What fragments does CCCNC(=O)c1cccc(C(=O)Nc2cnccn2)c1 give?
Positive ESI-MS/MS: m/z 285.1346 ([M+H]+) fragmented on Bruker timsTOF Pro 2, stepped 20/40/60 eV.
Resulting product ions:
75.0235 8 C6H3+
77.0389 4 C6H5+
92.0499 16 C6H6N+
103.0180 6 C7H3O+
105.0340 2 C7H5O+
120.0449 21 C7H6NO+
129.0455 2 C8H5N2+
133.0291 7 C8H5O2+
162.0919 10 C10H12NO+
171.0561 5 C10H7N2O+
190.0868 100 C11H12NO2+
226.0615 65 C12H8N3O2+
267.1242 14 C15H15N4O+
285.1351 31 C15H17N4O2+
CCS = 176.0
